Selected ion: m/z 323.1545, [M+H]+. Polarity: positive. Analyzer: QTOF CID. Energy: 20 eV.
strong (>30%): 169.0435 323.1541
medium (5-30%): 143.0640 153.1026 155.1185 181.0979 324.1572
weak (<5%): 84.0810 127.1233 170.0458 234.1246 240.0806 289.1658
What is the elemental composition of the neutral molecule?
C15H22N4O2S
Q: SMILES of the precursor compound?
CCc1nc(NC(=O)N2CC(=O)NC3CCCCC32)sc1C
